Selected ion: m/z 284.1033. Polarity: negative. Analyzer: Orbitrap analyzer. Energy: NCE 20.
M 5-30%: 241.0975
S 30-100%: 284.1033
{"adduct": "[M-H]-", "candidate_formulas": "C10H15F4N3O2 (+1.9 ppm), C15H15N3O3 (-2.7 ppm), C8H12FN9O2 (+2.7 ppm), C15H18ClF2N (+3.5 ppm), C8H20FN5OS2 (+4.4 ppm); 12 CHNOPSFCl formulas within 5 ppm", "formula": "C15H15N3O3", "smiles": "O=C(Nc1ccc(-c2noc(=O)[nH]2)cc1)C1CC=CCC1"}
